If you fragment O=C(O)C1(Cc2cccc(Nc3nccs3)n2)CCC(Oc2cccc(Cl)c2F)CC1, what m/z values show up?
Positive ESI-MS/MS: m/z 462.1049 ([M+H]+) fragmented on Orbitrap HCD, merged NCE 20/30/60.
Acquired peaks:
(191.0510;100),(270.1059;37) = C15H16N3S+,(444.0943;25) = C22H20ClFN3O2S+,(192.0589;20) = C9H10N3S+,(416.0991;19) = C21H20ClFN3OS+,(462.1049;19) = C22H22ClFN3O3S+,(190.0433;14) = C9H8N3S+,(256.0902;11) = C14H14N3S+,(242.0746;6) = C13H12N3S+,(119.0602;6) = C7H7N2+,(268.0901;5) = C15H14N3S+,(228.0591;5) = C12H10N3S+,(230.0747;5) = C12H12N3S+,(204.0589;5) = C10H10N3S+,(298.1008;3) = C16H16N3OS+,(170.0965;3) = C12H12N+,(74.0058;3),(171.1045;3) = C12H13N+,(229.0668;3),(185.1073;3) = C12H13N2+
